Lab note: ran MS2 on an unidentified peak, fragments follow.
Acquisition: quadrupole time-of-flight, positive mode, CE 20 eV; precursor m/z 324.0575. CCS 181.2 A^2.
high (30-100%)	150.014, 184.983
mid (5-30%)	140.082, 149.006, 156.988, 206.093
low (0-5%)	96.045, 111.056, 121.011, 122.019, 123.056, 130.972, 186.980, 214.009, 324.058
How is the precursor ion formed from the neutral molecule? [M+H]+
Neutral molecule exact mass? 323.0495
Which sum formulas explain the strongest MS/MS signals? 214.009 C9H9ClNOS+, 206.093 C10H12N3O2+, 184.983 C8H6ClOS+, 156.988 C7H6ClS+, 149.006 C8H5OS+, 140.082 C6H10N3O+, 96.045 C5H6NO+
Suggest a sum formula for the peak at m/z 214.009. C9H9ClNOS+
Which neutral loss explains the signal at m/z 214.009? C5H6N2O
Formula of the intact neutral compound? C14H14ClN3O2S
Calc. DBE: 9
Substructure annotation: amide, thiophene, aryl chloride
Proper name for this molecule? (1R,2R)-2-(5-chlorothiophen-2-yl)-N-[(3-cyclopropyl-1,2,4-oxadiazol-5-yl)methyl]cyclopropane-1-carboxamide
Inferred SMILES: O=C(NCc1nc(C2CC2)no1)C1CC1c1ccc(Cl)s1
